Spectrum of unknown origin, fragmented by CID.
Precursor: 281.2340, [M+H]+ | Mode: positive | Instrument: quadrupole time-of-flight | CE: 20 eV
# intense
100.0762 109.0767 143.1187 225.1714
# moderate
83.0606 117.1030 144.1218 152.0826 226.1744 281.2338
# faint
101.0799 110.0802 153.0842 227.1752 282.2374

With [M+H]+ as the ion type, we get M = 281.2340 - 1.0073 = 280.2267.
Filtering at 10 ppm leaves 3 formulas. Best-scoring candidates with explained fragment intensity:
C15H28N4O +1.5 ppm, 90%
C12H29FN4O2 -2.6 ppm, 5%
C8H25FN10 +7.0 ppm, 32%
Flag: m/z 143.1187 has no C8H25FN10-derived formula; C15H28N4O gives C7H15N2O+.
With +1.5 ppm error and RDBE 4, C15H28N4O fits the fragments better than the alternatives.
Proposed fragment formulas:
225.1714 C11H21N4O+, loss of butene (C4H8)
152.0826 C7H10N3O+, loss of C8H19N
143.1187 C7H15N2O+, loss of C8H14N2
117.1030 C5H13N2O+, loss of C10H16N2
109.0767 C6H9N2+, loss of C9H20N2O
100.0762 C5H10NO+, loss of C10H19N3
83.0606 C4H7N2+, loss of C11H22N2O
Fragment-to-structure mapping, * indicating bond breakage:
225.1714 *n1cc(C(C)NC(=O)N(C)C(C)C)c(C)n1
152.0826 *C(=O)NC(C)c1cn(*)nc1C
143.1187 *C(C)NC(=O)N(C)C(C)C
117.1030 *NC(=O)N(C)C(C)C
Hence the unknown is c1c(C(C)NC(=O)N(C)C(C)C)c(C)nn1C(C)(C)C, corresponding to C15H28N4O.
